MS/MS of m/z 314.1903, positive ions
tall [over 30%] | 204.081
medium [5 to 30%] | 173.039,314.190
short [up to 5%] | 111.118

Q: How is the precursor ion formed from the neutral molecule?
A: [M+H]+
Q: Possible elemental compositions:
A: C15H27N3O2S (+2.0 ppm), C17H28ClNO2 (+6.9 ppm), C15H24FN3O3 (+9.1 ppm), C12H29Cl2N5 (+9.7 ppm); 22 CHNOPSFCl formulas within 10 ppm
Q: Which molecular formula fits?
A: C15H27N3O2S
Q: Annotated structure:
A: CCn1cc(S(=O)(=O)N(C)C2CCC(C)(C)CC2)nc1C
Q: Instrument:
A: Bruker timsTOF Pro 2
Q: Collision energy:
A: 20 eV
Q: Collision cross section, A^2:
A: 181.5
